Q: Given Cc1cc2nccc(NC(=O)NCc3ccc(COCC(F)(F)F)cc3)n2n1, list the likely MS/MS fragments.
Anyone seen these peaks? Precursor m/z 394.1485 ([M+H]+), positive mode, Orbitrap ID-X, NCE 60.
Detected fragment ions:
81.044 Th / 14
105.044 Th / 3
108.055 Th / 14
109.063 Th / 4
122.071 Th / 16
126.066 Th / 5
132.055 Th / 3 [C7H6N3+]
134.058 Th / 18 [C6H6N4+]
149.082 Th / 100 [C7H9N4+]
175.062 Th / 9 [C8H7N4O+]
